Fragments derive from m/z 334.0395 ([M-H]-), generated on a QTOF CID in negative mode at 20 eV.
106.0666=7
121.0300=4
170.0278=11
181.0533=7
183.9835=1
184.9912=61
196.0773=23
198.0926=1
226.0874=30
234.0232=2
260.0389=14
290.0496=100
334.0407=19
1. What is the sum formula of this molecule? C15H13NO6S
2. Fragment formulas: 290.0496 C14H12NO4S-; 260.0389 C13H10NO3S-; 184.9912 C7H5O4S-; 170.0278 C7H8NO2S-; 121.0300 C7H5O2-; 106.0666 C7H8N-
3. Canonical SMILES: CN(c1ccccc1C(=O)O)S(=O)(=O)c1ccc2c(c1)OCO2
